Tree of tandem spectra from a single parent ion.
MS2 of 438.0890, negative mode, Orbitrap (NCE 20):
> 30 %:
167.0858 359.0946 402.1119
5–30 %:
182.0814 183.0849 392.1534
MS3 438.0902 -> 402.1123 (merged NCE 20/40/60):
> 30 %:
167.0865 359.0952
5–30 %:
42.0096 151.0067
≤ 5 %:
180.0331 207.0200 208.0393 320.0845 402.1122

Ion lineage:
C22H18Cl2N5O- -(ClH)-> C22H17ClN5O-
Q: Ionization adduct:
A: [M+Cl]-
Q: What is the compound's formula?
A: C22H18ClN5O
Q: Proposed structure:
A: n1nnc(CNC(=O)C(c2ccccc2)c2ccccc2)n1-c1ccc(Cl)cc1
